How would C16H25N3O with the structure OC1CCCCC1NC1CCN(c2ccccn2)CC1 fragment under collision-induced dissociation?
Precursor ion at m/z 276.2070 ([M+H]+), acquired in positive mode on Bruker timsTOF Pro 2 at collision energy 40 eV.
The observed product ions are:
78.034=0.07 C5H4N+ / 107.061=1.00 C6H7N2+ / 133.076=0.19 C8H9N2+ / 146.084=0.03 C9H10N2+ / 161.108=0.19 C10H13N2+
Ion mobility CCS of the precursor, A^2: 162.9
